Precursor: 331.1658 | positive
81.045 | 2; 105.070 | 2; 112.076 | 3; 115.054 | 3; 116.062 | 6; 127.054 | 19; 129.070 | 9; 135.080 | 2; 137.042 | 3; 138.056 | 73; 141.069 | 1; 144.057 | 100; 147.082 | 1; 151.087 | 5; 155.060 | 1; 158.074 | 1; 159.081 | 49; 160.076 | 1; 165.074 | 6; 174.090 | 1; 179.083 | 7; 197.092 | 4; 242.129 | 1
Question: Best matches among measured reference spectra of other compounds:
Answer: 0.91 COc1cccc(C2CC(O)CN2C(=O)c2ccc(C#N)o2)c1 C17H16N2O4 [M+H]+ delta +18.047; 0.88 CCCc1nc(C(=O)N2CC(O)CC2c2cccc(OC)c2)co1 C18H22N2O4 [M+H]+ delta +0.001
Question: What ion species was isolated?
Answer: [M+H]+
Question: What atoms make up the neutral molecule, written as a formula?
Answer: C18H22N2O4
Question: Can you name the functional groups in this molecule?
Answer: amide, alcohol, methoxy, benzene ring, pyrrolidine
Question: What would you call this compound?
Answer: 5-(3-methoxyphenyl)-1-[5-(propan-2-yl)-1,2-oxazole-3-carbonyl]pyrrolidin-3-ol
Question: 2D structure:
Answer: COc1cccc(C2CC(O)CN2C(=O)c2cc(C(C)C)on2)c1
Question: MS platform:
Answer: Bruker timsTOF Pro 2
Question: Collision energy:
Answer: 40 eV
Question: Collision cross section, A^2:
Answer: 181.6
